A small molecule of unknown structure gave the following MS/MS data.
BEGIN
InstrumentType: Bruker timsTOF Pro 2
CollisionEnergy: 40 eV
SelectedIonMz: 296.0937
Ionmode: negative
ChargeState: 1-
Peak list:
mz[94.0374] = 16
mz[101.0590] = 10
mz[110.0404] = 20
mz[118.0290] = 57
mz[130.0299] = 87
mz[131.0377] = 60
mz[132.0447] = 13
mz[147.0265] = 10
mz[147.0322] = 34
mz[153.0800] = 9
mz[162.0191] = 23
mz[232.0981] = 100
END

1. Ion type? [M-H]-
2. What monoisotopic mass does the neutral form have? 297.1013
3. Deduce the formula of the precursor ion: C14H15FNO5-
4. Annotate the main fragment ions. 232.0981 C13H14NO3-, 162.0191 C8H4NO3-, 147.0322 C8H5NO2-, 131.0377 C8H5NO-, 130.0299 C8H4NO-, 118.0290 C7H4NO-, 110.0404 C6H5FN-, 101.0590 C5H9O2-
5. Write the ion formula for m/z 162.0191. C8H4NO3-
6. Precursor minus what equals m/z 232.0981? CHFO2
7. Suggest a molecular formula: C14H16FNO5
8. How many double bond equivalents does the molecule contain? 7
9. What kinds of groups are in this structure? carboxylic acid, amide, benzene ring, aryl fluoride
10. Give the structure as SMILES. O=C(COC1CCOCC1)Nc1ccc(C(=O)O)cc1F
